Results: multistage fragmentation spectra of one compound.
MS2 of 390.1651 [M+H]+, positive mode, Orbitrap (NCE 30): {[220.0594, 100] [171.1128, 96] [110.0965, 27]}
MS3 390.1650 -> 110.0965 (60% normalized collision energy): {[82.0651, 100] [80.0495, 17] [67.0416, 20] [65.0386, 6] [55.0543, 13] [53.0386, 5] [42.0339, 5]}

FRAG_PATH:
C20H25FN3O2S+ -(C13H13FN2O2S)-> C7H12N+
Q: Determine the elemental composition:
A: C20H24FN3O2S
Q: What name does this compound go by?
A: Ibiglustat
Q: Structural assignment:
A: Fc1ccc(-c2nc(C(C)(C)NC(=O)OC3CN4CCC3CC4)cs2)cc1
